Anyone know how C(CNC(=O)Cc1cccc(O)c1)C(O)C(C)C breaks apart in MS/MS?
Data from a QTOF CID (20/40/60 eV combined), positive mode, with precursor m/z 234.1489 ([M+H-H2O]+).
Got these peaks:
77.038 <21%> "C6H5+"
79.054 <23%> "C6H7+"
83.086 <30%> "C6H11+"
100.111 <63%> "C6H14N+"
107.050 <100%> "C7H7O+"
134.107 <2%>
136.077 <6%> "C8H10NO+"
164.072 <15%> "C9H10NO2+"
164.085 <11%>
179.107 <7%>
234.150 <9%> "C14H20NO2+"
CCS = 162.1
